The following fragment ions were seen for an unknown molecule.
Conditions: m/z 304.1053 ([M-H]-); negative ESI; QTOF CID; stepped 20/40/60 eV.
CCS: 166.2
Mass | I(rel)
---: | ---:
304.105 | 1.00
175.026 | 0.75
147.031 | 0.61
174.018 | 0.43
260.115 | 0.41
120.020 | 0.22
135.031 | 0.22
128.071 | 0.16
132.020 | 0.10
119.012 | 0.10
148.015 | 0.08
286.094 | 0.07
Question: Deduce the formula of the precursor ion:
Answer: C13H14N5O4-
Question: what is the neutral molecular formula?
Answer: C13H15N5O4
Question: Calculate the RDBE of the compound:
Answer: 9
Question: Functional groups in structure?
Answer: carboxylic acid, amide, pyrrolidine, pyrazole, pyrimidine
Question: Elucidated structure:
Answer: [nH]1cc2c(=O)ncnc-2n1CC(=O)N1C(C)CCC1C(=O)O
